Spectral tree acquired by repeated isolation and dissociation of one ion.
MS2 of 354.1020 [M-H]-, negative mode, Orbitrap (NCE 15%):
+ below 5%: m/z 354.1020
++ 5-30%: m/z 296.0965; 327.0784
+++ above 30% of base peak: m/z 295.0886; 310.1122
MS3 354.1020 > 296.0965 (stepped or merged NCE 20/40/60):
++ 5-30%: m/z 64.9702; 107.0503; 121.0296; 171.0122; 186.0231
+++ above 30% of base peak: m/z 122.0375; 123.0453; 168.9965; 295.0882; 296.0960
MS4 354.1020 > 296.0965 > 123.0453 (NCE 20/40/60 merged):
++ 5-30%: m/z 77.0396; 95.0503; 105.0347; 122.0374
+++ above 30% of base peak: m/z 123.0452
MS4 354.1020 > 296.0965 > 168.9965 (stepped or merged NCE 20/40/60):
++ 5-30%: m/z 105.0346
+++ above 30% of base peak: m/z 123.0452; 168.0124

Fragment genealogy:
C16H20NO6S- -(C2H2O2)-> C14H18NO4S- -(C7H11NO2S)-> C7H7O2-
C16H20NO6S- -(C2H2O2)-> C14H18NO4S- -(C7H13NO)-> C7H5O3S-
Based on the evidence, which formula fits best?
C16H21NO6S
Proposed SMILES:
COc1ccc(CC(=O)O)cc1S(=O)(=O)N1CCC2(CCO2)CC1
